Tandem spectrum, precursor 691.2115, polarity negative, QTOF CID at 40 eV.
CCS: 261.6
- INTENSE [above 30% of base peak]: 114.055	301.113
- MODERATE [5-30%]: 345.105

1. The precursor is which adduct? [2M-H]-
2. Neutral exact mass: 346.1100
3. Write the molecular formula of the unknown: C16H18N4O3S
4. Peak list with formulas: 301.113 C15H17N4OS-, 114.055 C5H8NO2-
5. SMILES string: Cc1cc(C)cc(-c2nnc(NC(=O)N3CCC(C(=O)O)C3)s2)c1
